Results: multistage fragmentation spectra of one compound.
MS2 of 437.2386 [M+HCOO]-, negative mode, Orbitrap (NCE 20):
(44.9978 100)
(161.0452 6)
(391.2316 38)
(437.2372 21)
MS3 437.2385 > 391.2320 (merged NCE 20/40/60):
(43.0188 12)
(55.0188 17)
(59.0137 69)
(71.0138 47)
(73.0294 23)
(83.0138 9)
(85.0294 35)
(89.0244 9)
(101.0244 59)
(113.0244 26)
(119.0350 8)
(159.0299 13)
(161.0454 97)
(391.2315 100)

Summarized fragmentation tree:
C20H37O10- -(CH2O2)-> C19H35O8-
- What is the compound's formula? C19H36O8
- Which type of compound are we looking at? Prenol lipids / Terpene glycosides
- Translate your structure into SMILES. CC(O)CCC1C(COC2OC(CO)C(O)C(O)C2O)CC(O)CC1(C)C
